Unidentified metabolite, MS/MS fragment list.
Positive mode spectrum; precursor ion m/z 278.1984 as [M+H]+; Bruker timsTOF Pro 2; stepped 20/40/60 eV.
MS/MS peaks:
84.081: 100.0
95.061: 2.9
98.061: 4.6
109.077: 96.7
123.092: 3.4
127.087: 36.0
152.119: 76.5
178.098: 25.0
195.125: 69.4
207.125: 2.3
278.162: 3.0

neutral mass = 277.1903
precursor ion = C14H24N5O+
formula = C14H23N5O
rdbe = 6
groups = primary amine, urea, pyrazole
smiles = Cn1ncc2c1CCCN(C(=O)NCCC1(N)CC1)C2
